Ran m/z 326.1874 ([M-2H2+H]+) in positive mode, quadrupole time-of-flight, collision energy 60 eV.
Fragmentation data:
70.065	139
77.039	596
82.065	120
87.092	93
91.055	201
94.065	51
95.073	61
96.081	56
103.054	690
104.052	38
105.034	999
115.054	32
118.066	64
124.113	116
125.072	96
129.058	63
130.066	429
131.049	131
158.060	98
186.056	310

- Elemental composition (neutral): C19H27N3O2
- Can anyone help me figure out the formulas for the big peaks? 105.034 C7H5O+, 103.054 C8H7+, 77.039 C6H5+
- Can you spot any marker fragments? 105.034 = benzoyl, 91.055 = benzyl/tropylium, 77.039 = phenyl
- Can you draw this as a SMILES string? CNC(=O)c1ccc(CN(C)C(=O)C2CCCNC2C2CC2)cc1
